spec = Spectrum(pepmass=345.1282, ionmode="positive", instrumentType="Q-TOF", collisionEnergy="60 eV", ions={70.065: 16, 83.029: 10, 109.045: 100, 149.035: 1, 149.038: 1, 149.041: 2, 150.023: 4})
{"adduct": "[M+H]+", "formula": "C15H21FN2O4S", "name": "1-{[1-(4-fluorophenyl)butan-2-yl]sulfamoyl}pyrrolidine-2-carboxylic acid", "smiles": "N(C(CC)Cc1ccc(F)cc1)S(=O)(=O)N1CCCC1C(=O)O"}
